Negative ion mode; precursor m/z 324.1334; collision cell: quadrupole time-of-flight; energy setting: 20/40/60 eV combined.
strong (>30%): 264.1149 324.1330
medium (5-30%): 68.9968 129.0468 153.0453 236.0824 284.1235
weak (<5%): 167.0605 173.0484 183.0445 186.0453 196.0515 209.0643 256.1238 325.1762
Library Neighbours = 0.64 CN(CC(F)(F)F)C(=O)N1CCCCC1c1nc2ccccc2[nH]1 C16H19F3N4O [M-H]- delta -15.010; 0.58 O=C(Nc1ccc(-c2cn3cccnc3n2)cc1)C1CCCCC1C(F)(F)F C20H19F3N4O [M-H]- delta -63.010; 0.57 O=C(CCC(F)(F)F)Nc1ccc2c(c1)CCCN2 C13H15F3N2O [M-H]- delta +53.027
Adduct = [M-H]-
Formula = C16H18F3N3O
Precursor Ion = C16H17F3N3O-
Fragments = 264.1149 C16H14N3O-; 68.9968 CF3-
Smiles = O=C(Cc1c[nH]c2ncccc12)N(CC1CCC1)CC(F)(F)F
Name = N-(cyclobutylmethyl)-2-{1H-pyrrolo[2,3-b]pyridin-3-yl}-N-(2,2,2-trifluoroethyl)acetamide
